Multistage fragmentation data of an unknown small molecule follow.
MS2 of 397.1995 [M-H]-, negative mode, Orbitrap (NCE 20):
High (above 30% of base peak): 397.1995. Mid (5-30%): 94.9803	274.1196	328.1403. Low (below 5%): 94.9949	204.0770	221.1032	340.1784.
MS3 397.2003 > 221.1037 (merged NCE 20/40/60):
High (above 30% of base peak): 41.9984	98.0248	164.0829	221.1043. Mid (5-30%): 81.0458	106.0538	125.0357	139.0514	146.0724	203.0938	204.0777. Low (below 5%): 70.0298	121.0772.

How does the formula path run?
C20H25N6O3- -(C10H12N2O)-> C10H13N4O2-
Formula: C20H26N6O3
Smiles: CN1C(=O)CC(C(=O)NCc2cccnc2N2CCOCC2)C1c1nccn1C
